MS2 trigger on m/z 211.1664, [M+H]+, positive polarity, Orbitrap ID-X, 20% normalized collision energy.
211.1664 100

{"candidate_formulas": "C9H18N6 (-0.8 ppm), C11H21F3 (-2.0 ppm)", "formula": "C9H18N6", "precursor_ion": "C9H19N6+"}
